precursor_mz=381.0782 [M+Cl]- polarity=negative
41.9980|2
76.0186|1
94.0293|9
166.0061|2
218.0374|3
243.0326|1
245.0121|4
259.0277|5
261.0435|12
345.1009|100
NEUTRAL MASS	346.1084
CANDIDATE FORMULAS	C18H19ClN2O3 (+1.1 ppm), C8H17ClF2N8O3 (+2.2 ppm), C10H23ClN4O5S (+3.0 ppm), C17H24Cl2O3 (-4.2 ppm); 43 CHNOPSFCl formulas within 5 ppm
FORMULA	C18H19ClN2O3
PRECURSOR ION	C18H19Cl2N2O3-
SMILES	Cc1ccc(Cl)cc1NC(=O)c1ccc(OC2CCOCC2)nc1
INSTRUMENT	Orbitrap ID-X, MSn scans merged into one pseudo-MS2
COLLISION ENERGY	merged NCE 15/20/40/60
